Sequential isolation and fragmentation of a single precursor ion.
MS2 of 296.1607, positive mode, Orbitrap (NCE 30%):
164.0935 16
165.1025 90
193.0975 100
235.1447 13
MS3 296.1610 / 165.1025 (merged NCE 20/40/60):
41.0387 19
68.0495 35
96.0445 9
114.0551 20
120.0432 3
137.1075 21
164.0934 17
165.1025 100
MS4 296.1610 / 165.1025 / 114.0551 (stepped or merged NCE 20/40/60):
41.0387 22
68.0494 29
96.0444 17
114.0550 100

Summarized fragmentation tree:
C14H22N3O4+, minus C5H9NO3 gives C9H13N2O+
ADDUCT: [M+H]+
FORMULA: C14H21N3O4
SMILES: C1(=O)C2CCCN2C(=O)C2(CC(C)OC(N)=O)CCCN12
